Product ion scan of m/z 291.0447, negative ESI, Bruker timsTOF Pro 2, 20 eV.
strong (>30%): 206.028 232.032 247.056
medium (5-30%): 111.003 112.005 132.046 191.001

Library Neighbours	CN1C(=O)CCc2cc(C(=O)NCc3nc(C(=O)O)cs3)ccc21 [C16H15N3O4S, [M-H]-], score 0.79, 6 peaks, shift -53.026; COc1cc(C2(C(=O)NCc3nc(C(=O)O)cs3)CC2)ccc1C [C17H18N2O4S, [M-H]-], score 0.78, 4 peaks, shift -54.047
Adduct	[M-H]-
Neutral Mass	292.0518
Formula	C13H12N2O4S
Fragments	247.056 C12H11N2O2S-, 232.032 C11H8N2O2S-, 132.046 C8H6NO-, 111.003 C4H3N2S-
Smiles	COc1cccc(C(=O)NCc2nc(C(=O)O)cs2)c1
